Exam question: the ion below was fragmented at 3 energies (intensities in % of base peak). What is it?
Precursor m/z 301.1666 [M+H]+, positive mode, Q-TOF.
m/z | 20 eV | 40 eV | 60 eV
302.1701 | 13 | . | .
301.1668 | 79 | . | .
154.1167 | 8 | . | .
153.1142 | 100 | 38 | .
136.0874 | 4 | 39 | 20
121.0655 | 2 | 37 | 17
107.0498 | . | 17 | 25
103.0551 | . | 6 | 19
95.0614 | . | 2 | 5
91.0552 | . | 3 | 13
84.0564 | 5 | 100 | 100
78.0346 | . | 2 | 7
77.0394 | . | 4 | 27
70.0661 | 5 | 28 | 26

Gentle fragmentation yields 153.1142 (C7H13N4+) as the main ion, while stronger fragmentation makes 84.0564 (C3H6N3+) the main ion.
{"formula": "C16H20N4O2", "smiles": "Cc1nc(C2CCCN2C(=O)CCc2cccc(O)c2)n[nH]1"}
